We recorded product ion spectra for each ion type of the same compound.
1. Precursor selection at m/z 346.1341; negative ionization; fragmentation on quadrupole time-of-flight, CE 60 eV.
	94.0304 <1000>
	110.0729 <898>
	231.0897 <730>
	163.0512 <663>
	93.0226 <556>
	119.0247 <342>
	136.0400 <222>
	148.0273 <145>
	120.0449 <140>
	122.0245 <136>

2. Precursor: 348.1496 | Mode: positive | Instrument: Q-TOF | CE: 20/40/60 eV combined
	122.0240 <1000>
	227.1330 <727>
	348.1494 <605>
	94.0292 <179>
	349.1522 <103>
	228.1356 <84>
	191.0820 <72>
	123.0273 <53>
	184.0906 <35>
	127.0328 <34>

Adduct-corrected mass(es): 347.1414 from 346.1341 as [M-H]-, 347.1423 from 348.1496 as [M+H]+.
What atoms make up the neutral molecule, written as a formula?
C16H21N5O2S
Identify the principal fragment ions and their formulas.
from the [M+H]+ precursor, 227.1330 C10H19N4S+; 191.0820 C10H11N2O2+; 184.0906 C8H14N3S+; 122.0240 C6H4NO2+; 94.0292 C5H4NO+
Candidate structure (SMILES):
CC(C)Cc1nsc(N2CCN(C(=O)c3ccc(=O)[nH]c3)CC2)n1
What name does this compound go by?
5-{4-[3-(2-methylpropyl)-1,2,4-thiadiazol-5-yl]piperazine-1-carbonyl}-1,2-dihydropyridin-2-one
